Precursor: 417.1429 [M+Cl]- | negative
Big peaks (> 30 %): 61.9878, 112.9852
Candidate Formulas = C12H27N6O6P (+1.4 ppm), C17H21F3N6O (+1.6 ppm), C18H32ClFO3S (-2.5 ppm), C9H25F3N8O3S (+3.3 ppm), C22H23F5 (+3.9 ppm); 42 CHNOPSFCl formulas within 5 ppm
Formula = C17H21F3N6O
Smiles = O=C(NCc1ccnc(-n2ccnc2)c1)NCC1CCN(CC(F)(F)F)C1
Instrument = Orbitrap ID-X
Collision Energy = NCE 30
